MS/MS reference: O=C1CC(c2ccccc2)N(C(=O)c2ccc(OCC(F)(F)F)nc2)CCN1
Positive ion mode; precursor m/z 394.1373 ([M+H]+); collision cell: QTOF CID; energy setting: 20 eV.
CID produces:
strong (>30%): 131.050 204.028 [C8H5F3NO2+] 394.138 [C19H19F3N3O3+]
medium (5-30%): 173.108 246.086 [C10H11F3N3O+] 247.072 264.096 [C10H13F3N3O2+] 290.076 [C11H11F3N3O3+]
weak (<5%): 103.055 376.128 [C19H17F3N3O2+]
